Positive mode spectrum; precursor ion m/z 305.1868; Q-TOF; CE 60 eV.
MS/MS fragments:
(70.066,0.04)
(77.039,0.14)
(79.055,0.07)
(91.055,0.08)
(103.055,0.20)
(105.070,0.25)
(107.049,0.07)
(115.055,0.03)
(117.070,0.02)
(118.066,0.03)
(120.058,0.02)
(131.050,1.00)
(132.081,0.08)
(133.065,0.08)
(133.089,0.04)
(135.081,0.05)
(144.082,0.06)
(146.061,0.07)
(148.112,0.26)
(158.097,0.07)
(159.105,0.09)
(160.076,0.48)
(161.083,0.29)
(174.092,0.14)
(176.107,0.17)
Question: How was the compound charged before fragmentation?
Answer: [M+H]+
Question: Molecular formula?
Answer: C17H24N2O3
Question: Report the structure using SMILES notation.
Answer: C1(O)CCCN(C(=O)C2(N(C)C)COc3ccccc3C2)C1
